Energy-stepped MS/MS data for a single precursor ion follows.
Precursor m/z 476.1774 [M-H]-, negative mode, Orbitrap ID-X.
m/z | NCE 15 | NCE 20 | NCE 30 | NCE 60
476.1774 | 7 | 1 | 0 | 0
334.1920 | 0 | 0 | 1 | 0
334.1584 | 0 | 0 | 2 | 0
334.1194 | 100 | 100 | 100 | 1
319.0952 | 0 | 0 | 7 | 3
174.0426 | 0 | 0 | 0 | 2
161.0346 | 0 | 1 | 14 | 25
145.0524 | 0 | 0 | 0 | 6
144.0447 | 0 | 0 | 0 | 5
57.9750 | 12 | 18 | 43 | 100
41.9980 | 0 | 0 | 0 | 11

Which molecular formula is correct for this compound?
C25H27N5O3S
Structure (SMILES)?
C(=O)(NCCc1c[nH]c2ccc(OC)cc12)c1cccc(NC(=O)c2nnc(CC(C)C)s2)c1
Can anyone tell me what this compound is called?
N-(3-{[2-(5-METHOXY-1H-INDOL-3-YL)ETHYL]CARBAMOYL}PHENYL)-5-(2-METHYLPROPYL)-1,3,4-THIADIAZOLE-2-CARBOXAMIDE
